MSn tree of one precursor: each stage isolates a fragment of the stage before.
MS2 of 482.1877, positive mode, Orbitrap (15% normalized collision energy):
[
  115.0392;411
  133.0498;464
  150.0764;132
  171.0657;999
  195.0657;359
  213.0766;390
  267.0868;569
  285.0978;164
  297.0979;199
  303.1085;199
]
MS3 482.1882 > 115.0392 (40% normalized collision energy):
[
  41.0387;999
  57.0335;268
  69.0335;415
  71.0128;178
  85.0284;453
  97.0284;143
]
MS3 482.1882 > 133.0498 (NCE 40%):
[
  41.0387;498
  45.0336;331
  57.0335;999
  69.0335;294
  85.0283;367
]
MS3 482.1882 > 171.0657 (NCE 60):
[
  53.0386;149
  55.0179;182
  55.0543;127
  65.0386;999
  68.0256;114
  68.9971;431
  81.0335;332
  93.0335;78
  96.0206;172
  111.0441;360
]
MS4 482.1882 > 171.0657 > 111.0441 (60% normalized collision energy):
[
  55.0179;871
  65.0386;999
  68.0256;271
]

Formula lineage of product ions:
C19H32NO13+ -(C14H25NO10)-> C5H7O3+
C19H32NO13+ -(C14H23NO9)-> C5H9O4+
C19H32NO13+ -(C11H21NO9)-> C8H11O4+ -(C2H4O2)-> C6H7O2+
adduct: [M+NH4]+
formula: C19H28O13
class: Organic oxygen compounds > Organooxygen compounds > Carbohydrates and carbohydrate conjugates
smiles: O1C(COC2OCC(O)(CO)C2O)C(O)C(O)C(O)C1Oc1cc(OC)c(O)c(OC)c1
